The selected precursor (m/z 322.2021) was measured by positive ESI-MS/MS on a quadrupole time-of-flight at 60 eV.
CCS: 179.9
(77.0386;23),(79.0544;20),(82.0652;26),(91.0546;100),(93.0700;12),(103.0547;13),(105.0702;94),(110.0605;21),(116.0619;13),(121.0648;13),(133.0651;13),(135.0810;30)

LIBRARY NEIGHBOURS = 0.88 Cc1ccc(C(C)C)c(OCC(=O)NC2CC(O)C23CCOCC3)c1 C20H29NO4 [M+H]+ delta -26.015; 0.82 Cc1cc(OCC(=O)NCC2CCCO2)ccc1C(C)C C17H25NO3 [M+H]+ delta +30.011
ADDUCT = [M+H]+
FORMULA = C18H27NO4
PRECURSOR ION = C18H28NO4+
GROUPS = amide, alcohol, methoxy, benzene ring, pyrrolidine
SMILES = COC1CC(CO)N(C(=O)COc2cc(C)ccc2C(C)C)C1
